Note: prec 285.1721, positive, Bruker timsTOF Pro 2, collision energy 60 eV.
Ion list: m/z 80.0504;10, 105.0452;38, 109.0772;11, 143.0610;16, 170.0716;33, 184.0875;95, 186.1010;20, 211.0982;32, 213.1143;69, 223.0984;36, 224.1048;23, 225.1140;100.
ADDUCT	[M+H]+
FORMULA	C16H20N4O
GROUPS	methoxy; pyridine; pyrrolidine; pyrimidine
SMILES	COC1CCN(c2nc(-c3ccncc3)nc(C)c2C)C1
